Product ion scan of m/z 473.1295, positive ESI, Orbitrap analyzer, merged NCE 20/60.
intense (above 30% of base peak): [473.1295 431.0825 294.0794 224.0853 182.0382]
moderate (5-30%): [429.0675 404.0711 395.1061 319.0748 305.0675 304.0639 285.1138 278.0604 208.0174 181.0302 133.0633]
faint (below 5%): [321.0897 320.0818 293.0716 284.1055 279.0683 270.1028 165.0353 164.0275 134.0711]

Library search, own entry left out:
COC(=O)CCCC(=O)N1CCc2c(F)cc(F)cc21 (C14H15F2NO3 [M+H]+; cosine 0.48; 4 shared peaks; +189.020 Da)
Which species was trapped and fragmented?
[M+H]+
Neutral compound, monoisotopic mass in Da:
472.1222
Possible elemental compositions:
C27H22Cl2N4 (+0.2 ppm), C15H21N8O8P (+0.5 ppm), C13H23F2N8O5PS (+0.9 ppm); 200 CHNOPSFCl formulas within 5 ppm
Chemical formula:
C27H22Cl2N4
Fragmentation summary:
431.0825 C24H17Cl2N4+, 429.0675 C24H15Cl2N4+, 395.1061 C24H16ClN4+
Which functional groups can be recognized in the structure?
aniline nitrogen, benzene ring, aryl chloride
Name:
clofazimine
Putative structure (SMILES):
CC(C)N=c1cc2n(-c3ccc(Cl)cc3)c3ccccc3nc-2cc1Nc1ccc(Cl)cc1
